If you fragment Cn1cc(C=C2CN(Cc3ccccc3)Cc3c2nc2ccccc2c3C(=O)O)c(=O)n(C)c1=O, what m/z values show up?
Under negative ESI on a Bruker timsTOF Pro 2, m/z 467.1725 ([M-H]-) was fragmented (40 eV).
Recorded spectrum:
91.0545 107 = C7H7-
217.0769 242
274.0994 999 = C17H12N3O-
275.1065 553
309.1401 352
310.1375 45
317.1049 590 = C18H13N4O2-
331.1194 224 = C19H15N4O2-
332.1277 130
366.1595 171
366.1707 43
423.1815 39 = C26H23N4O2-
CCS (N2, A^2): 218.8
